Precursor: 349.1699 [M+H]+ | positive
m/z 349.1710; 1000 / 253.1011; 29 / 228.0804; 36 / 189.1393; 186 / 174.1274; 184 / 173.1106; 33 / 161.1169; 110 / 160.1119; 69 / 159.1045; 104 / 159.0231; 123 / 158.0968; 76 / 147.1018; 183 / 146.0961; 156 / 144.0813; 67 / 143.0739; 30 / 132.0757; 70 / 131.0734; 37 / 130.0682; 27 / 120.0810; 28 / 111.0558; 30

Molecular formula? C17H24N4O2S. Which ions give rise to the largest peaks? 189.1393 C12H17N2+, 174.1274 C12H16N+, 159.1045 C11H13N+, 158.0968 C11H12N+, 146.0961 C10H12N+. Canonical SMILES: Cc1cnn(C)c1S(=O)(=O)N1CCCC1c1cccc(N(C)C)c1. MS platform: Bruker timsTOF Pro 2. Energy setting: 20/40/60 eV combined. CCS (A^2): 173.2.
